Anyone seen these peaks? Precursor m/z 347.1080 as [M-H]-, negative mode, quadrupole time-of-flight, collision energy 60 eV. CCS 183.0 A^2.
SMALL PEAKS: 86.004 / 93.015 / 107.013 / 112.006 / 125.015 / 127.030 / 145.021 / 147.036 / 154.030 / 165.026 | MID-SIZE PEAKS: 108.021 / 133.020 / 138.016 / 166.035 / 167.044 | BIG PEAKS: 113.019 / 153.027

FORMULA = C15H14F2N6O2
FRAGMENTS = 167.044 C8H5F2N2-, 153.027 C7H3F2N2-, 147.036 C8H4FN2-, 138.016 C7H2F2N-, 133.020 C7H2FN2-, 127.030 C8H3N2-, 108.021 C4H2N3O-
SMILES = CNC(=O)Cn1cc(NC(=O)Cn2cnc3cc(F)c(F)cc32)cn1
NAME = 2-{4-[2-(5,6-difluoro-1H-1,3-benzodiazol-1-yl)acetamido]-1H-pyrazol-1-yl}-N-methylacetamide
